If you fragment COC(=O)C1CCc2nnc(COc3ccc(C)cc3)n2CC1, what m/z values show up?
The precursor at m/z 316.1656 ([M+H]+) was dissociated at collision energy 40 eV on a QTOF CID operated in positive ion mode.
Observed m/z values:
strong (>30%): 122.072 123.079 150.103
medium (5-30%): 82.053 136.087 148.087 208.109 209.116
weak (<5%): 97.064 176.082 194.093 316.165
Ion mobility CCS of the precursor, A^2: 178.1
